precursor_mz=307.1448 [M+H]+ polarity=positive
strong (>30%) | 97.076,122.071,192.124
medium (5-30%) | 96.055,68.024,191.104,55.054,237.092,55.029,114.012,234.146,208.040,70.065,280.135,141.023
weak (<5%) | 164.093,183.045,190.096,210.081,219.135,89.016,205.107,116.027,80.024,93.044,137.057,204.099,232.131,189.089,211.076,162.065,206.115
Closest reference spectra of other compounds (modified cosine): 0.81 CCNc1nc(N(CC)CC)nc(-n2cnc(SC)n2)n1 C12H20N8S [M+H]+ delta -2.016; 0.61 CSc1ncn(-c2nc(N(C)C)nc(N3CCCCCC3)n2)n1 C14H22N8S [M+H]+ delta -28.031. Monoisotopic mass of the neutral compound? 306.1375. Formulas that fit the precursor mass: C12H18N8S (0.0 ppm), C14H21F3N2S (-0.8 ppm), C10H20FN6O2P (+1.9 ppm), C18H23ClO2 (-3.7 ppm), C11H22F4N2OS (-4.5 ppm); 19 CHNOPSFCl formulas within 5 ppm. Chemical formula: C12H18N8S. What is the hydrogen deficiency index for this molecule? 8. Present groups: thioether; pyrrolidine. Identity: N-ETHYL-4-[3-(METHYLSULFANYL)-1H-1,2,4-TRIAZOL-1-YL]-6-(PYRROLIDIN-1-YL)-1,3,5-TRIAZIN-2-AMINE. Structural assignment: CCNc1nc(N2CCCC2)nc(-n2cnc(SC)n2)n1. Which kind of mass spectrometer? Orbitrap ID-X. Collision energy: 60% (normalized).
